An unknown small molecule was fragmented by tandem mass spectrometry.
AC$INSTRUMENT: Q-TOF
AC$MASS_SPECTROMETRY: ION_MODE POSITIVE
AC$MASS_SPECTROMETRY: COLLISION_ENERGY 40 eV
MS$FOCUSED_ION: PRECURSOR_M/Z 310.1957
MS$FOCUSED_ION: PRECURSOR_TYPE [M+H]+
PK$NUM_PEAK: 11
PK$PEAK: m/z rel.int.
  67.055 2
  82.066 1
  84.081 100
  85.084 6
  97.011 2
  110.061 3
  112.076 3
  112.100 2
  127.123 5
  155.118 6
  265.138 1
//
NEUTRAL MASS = 309.1875
PRECURSOR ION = C16H28N3OS+
FRAGMENTS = 155.118 C8H15N2O+, 127.123 C7H15N2+, 112.076 C6H10NO+, 110.061 C6H8NO+, 84.081 C5H10N+
FORMULA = C16H27N3OS
NAME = 3-(dimethylamino)-N-[2-methyl-3-(thiophen-2-yl)propyl]piperidine-1-carboxamide
SMILES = CC(CNC(=O)N1CCCC(N(C)C)C1)Cc1cccs1
